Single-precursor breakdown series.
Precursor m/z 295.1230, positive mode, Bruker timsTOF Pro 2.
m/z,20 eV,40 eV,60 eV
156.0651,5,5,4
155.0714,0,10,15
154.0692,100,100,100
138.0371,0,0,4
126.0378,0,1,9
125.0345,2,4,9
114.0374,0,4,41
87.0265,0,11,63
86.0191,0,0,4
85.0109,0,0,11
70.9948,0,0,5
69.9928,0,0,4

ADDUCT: [M+H]+
FRAGMENTS: 154.0692 C8H12NS+, 114.0374 C5H8NS+
FORMULA: C13H18N4O2S
SMILES: CC(C)(NC(=O)Nc1cc(C)on1)c1nc(C)c(C)s1
